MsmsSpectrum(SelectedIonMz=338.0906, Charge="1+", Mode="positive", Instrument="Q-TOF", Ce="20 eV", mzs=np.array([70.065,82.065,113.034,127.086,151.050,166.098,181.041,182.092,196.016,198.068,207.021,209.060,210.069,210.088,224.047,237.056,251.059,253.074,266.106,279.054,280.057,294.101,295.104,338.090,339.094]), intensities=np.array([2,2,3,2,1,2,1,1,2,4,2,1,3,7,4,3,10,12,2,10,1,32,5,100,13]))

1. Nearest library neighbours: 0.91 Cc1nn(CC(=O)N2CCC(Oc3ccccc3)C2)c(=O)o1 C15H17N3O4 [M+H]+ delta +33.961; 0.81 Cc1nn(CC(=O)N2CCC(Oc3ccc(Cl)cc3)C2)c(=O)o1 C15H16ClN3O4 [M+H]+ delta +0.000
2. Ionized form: [M+H]+
3. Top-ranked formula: C15H16ClN3O4
4. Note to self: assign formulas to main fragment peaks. 294.101 C14H17ClN3O2+; 224.047 C11H11ClNO2+; 210.088 C9H12N3O3+; 210.069 C11H13ClNO+; 198.068 C10H13ClNO+
5. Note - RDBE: 9
6. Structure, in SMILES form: Cc1nn(CC(=O)N2CCC(Oc3cccc(Cl)c3)C2)c(=O)o1
7. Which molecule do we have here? 3-{2-[(3R)-3-(3-chlorophenoxy)pyrrolidin-1-yl]-2-oxoethyl}-5-methyl-2,3-dihydro-1,3,4-oxadiazol-2-one
